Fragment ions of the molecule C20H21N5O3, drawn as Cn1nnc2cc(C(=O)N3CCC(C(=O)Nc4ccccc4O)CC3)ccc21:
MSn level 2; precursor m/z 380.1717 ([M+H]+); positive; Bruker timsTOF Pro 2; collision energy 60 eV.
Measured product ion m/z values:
- 77.039 (0.09),
- 78.034 (0.06),
- 104.050 (1.00),
- 105.034 (0.06),
- 117.022 (0.39),
- 132.045 (0.88),
- 160.051 (0.15)
Collision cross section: 188.7
